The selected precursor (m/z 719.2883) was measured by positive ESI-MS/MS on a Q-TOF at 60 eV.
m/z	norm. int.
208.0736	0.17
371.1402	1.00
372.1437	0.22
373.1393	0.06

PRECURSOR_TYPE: [2M+Na]+. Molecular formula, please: C18H24N2O3S. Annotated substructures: sulfonamide, benzene ring. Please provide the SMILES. O=S(=O)(NCCOc1cccc2ccccc12)N1CCCCCC1.
